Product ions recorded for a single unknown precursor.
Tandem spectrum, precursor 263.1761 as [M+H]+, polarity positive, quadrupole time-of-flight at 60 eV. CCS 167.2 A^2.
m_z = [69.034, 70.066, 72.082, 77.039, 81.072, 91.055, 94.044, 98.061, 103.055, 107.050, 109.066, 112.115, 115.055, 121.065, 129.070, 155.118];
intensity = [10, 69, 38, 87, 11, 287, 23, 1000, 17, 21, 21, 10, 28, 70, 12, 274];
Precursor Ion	C15H23N2O2+
Formula	C15H22N2O2
Smiles	Cc1cccc(OCC(C)NC(=O)N2CCCC2)c1
